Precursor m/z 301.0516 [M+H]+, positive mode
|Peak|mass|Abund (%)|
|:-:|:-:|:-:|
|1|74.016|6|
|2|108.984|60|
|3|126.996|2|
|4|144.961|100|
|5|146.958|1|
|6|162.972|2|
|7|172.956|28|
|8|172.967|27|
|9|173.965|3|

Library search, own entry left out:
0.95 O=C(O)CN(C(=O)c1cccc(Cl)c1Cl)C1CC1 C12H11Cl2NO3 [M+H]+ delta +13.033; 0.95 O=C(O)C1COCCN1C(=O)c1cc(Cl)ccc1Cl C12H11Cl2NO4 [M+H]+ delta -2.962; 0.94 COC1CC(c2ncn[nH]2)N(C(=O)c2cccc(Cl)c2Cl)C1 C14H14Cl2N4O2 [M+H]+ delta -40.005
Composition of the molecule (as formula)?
C13H14Cl2N2O2
Which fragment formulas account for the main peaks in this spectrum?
172.956 C7H3Cl2O+; 144.961 C6H3Cl2+; 108.984 C6H2Cl+
Notes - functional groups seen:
amide, lactam, benzene ring, aryl chloride
Annotated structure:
O=C1CCCC(CNC(=O)c2cccc(Cl)c2Cl)N1
Name:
2,3-dichloro-N-{[(2R)-6-oxopiperidin-2-yl]methyl}benzamide
Instrument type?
Bruker timsTOF Pro 2
Which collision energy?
60 eV
Collision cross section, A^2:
168.5
